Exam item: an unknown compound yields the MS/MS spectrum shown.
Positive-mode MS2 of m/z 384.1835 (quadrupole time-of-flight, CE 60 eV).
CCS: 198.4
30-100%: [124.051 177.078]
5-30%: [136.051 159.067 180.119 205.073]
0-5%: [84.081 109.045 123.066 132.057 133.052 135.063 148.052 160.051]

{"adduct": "[M+H]+", "formula": "C20H22FN5O2", "smiles": "C1CN(C(=O)CCc2nc3c(cnn3C)c(=O)[nH]2)CCC1c1ccc(F)cc1"}
